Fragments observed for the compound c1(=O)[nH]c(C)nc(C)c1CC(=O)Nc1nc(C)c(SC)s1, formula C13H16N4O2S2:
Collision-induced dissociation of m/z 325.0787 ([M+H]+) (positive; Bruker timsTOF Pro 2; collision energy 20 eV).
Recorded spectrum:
m/z,INTENSITY %
96.045,3
137.072,13
161.020,100
165.067,48
325.080,7
Collision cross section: 176.4
